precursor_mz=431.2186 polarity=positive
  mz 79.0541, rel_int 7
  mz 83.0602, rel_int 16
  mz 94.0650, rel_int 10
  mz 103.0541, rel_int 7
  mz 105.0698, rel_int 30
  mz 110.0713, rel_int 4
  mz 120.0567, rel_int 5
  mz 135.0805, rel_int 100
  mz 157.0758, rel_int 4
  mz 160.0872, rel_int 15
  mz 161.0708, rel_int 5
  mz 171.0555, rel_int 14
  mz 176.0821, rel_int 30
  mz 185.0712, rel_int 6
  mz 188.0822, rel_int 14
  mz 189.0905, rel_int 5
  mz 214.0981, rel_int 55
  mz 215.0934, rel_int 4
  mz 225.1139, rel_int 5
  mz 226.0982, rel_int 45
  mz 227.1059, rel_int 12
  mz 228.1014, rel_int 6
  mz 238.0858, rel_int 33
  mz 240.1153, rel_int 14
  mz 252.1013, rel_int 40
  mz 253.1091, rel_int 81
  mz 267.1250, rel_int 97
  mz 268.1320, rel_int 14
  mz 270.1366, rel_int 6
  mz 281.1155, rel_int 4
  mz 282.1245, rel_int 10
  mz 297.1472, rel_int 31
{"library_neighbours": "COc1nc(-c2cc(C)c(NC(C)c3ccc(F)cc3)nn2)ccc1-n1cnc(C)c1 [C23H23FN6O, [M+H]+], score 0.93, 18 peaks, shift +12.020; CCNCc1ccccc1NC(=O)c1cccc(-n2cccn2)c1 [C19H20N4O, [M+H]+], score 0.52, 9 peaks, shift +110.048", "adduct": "[M+H]+", "neutral_mass": "430.2117", "candidate_formulas": "C20H31FN2O7 (-0.5 ppm), C16H30N8O4S (+0.6 ppm), C24H26N6O2 (-0.9 ppm); 65 CHNOPSFCl formulas within 5 ppm", "formula": "C24H26N6O2", "precursor_ion": "C24H27N6O2+", "fragments": "226.0982 C13H12N3O+; 176.0821 C9H10N3O+; 135.0805 C9H11O+; 105.0698 C8H9+; 83.0602 C4H7N2+", "name": "A beta 42-IN-2", "smiles": "c1cc(OC)ccc1C(C)Nc1nnc(-c2ccc(-n3cnc(C)c3)c(OC)n2)cc1C", "instrument": "Orbitrap ID-X", "collision_energy": "NCE 60"}
